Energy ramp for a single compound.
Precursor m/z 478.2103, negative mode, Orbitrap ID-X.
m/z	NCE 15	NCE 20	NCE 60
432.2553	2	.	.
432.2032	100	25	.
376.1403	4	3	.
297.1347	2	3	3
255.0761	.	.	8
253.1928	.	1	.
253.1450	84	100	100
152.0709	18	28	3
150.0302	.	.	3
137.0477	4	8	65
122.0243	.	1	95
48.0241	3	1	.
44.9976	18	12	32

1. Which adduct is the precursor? [M+HCOO]-
2. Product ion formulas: 432.2032 C24H26N5O3-
3. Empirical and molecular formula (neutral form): C24H27N5O3
4. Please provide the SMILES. COc1ccc(NC(=O)Nc2cccc(-c3ccc(N4CCCCC4)nn3)c2)c(OC)c1
5. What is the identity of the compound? 3-(2,4-DIMETHOXYPHENYL)-1-{3-[6-(PIPERIDIN-1-YL)PYRIDAZIN-3-YL]PHENYL}UREA
